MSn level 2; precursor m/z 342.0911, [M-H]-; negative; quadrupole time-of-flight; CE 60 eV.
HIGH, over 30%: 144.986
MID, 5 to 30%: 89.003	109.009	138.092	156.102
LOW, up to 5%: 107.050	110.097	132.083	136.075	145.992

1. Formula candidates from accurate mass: C16H19ClFNO4 (-0.8 ppm), C12H20F2NO6P (-3.7 ppm), C18H15F2N3S (+8.5 ppm); 80 CHNOPSFCl formulas within 10 ppm
2. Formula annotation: C16H19ClFNO4
3. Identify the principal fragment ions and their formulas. 156.102 C8H14NO2-, 144.986 C6H3ClFO-, 138.092 C8H12NO-, 109.009 C6H2FO-, 89.003 C6HO-
4. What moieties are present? carboxylic acid; amide; benzene ring; piperidine; aryl fluoride; aryl chloride
5. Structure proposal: O=C(O)CCC1CCCCN1C(=O)COc1ccc(F)cc1Cl
6. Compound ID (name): 3-{1-[2-(2-chloro-4-fluorophenoxy)acetyl]piperidin-2-yl}propanoic acid
